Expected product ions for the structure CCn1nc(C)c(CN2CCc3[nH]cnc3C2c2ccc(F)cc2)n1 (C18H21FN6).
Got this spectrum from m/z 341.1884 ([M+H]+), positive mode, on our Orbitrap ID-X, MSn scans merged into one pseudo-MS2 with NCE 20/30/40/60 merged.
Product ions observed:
S >30%	161.0634	162.0712	189.0822
M 5-30%	99.0228	115.0542	124.0868	125.0385	133.0447	135.0604	163.0553	172.0556	173.0509
